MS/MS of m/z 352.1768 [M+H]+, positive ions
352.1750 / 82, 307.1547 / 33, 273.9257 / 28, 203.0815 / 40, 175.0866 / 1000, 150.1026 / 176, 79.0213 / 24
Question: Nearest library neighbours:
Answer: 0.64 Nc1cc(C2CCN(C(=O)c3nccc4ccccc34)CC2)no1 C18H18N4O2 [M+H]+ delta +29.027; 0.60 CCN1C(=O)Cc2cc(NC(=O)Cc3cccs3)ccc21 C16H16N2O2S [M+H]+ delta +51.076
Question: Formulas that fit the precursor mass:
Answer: C19H21N5O2 (0.0 ppm), C12H26F4N3O2P (-1.0 ppm), C18H25NO6 (+3.8 ppm), C8H24ClF2N9O2 (-4.1 ppm); 20 CHNOPSFCl formulas within 5 ppm
Question: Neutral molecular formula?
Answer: C19H21N5O2
Question: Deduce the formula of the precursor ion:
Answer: C19H22N5O2+
Question: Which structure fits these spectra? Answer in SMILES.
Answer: CCn1c(=O)n(CC(=O)Nc2cnc(CC3CC3)nc2)c2ccccc21
Question: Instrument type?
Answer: Orbitrap ID-X
Question: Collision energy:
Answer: NCE 30
